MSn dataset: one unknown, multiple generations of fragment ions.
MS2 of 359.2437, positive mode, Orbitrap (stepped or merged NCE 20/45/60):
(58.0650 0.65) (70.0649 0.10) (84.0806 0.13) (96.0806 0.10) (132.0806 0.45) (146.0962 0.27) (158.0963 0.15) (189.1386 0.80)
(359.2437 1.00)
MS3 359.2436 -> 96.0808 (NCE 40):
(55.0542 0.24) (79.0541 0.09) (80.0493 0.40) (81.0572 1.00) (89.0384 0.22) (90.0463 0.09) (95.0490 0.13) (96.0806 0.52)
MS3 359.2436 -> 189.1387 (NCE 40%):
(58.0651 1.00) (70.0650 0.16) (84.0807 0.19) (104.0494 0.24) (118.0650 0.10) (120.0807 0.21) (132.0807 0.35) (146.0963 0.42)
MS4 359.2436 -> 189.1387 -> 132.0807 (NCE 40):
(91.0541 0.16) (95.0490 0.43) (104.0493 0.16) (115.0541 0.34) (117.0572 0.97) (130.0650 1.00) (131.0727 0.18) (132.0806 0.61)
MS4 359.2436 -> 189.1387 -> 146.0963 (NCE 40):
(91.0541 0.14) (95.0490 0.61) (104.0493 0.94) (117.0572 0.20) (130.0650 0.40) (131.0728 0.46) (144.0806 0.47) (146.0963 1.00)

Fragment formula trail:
C20H31N4O2+ -(C14H21N3O2)-> C6H10N+
C20H31N4O2+ -(C8H14N2O2)-> C12H17N2+ -(C3H7N)-> C9H10N+
C20H31N4O2+ -(C8H14N2O2)-> C12H17N2+ -(C2H5N)-> C10H12N+
Name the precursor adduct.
[M+H]+
Formula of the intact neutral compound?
C20H30N4O2
Resolved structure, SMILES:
N1(CC(=O)N2CCCC(NC(C)=O)C2)CCCN(c2ccccc2)CC1
